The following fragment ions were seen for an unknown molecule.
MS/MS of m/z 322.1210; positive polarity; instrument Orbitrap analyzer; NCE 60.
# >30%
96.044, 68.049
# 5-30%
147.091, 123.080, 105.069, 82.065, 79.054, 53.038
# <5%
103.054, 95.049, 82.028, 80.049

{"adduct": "[M+H]+", "formula": "C15H19N3O3S", "smiles": "Cc1cc(C)cc(-c2noc(CC3CNCCS3(=O)=O)n2)c1"}
